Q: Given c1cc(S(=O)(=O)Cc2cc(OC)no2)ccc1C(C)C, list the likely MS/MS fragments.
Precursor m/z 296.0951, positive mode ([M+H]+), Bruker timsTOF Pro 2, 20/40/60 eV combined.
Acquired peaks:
Intense | 113.048 [C5H7NO2+] / 296.095 [C14H18NO4S+]
Moderate | 68.998 [C3HO2+] / 98.024 [C4H4NO2+] / 112.040 [C5H6NO2+] / 128.035 / 167.053 [C9H11OS+] / 190.086
Faint | 84.045 [C4H6NO+] / 91.055 [C7H7+] / 232.133 / 236.038 [C11H10NO3S+]
